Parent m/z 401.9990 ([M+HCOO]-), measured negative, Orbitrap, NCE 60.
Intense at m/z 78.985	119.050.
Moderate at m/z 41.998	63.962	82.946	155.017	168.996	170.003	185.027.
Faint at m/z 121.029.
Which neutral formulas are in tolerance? C9H8ClF3N5O3P (+0.7 ppm), C12H14Cl2FNO4S (+0.9 ppm), C14H7F3NO5P (-1.7 ppm), C9H16ClF3NO2PS2 (+2.0 ppm), C10H5ClFN7O5 (-4.7 ppm); 72 CHNOPSFCl formulas within 5 ppm. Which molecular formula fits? C12H14Cl2FNO4S. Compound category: Benzenoids > Benzene and substituted derivatives > Benzenesulfonyl compounds. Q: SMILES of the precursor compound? CS(=O)(=O)c1ccc(C(O)C(CF)NC(=O)C(Cl)Cl)cc1. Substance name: Florfenicol.
